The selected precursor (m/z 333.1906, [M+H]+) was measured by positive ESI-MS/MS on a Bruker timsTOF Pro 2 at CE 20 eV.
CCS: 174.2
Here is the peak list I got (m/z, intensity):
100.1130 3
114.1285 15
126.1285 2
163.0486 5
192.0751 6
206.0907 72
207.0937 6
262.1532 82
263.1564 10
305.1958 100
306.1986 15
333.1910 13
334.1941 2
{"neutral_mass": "332.1824", "precursor_ion": "C15H24F3N4O+", "fragments": "305.1958 C14H24F3N4+; 262.1532 C12H19F3N3+; 206.0907 C8H11F3N3+; 192.0751 C7H9F3N3+; 114.1285 C7H16N+", "neutral_losses": "CO (carbon monoxide) to 305.1958", "formula": "C15H23F3N4O", "rdbe": "5", "groups": "lactam; tertiary amine; pyrazole; trifluoromethyl", "smiles": "CC(C)CC1C(=O)NCCCN1Cc1ccn(CC(F)(F)F)n1"}
